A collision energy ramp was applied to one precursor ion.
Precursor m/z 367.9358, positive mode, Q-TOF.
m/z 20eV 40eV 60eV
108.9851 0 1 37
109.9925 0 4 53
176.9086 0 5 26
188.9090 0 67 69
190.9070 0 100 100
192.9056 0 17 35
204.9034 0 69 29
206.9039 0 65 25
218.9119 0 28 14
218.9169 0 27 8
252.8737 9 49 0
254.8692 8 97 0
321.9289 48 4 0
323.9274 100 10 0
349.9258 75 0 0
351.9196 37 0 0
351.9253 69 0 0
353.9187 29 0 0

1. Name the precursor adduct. [M+H]+
2. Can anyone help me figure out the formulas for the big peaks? 349.9258 C11H10BrClNO3S+, 321.9289 C10H10BrClNO2S+, 252.8737 C6H3BrClO2S+, 218.9119 C6H4BrO2S+, 188.9090 C6H3BrCl+, 108.9851 C6H2Cl+
3. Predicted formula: C11H11BrClNO4S
4. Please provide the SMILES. O=C(O)C1CCN(S(=O)(=O)c2ccc(Br)cc2Cl)C1
5. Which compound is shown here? 1-(4-bromo-2-chlorobenzenesulfonyl)pyrrolidine-3-carboxylic acid
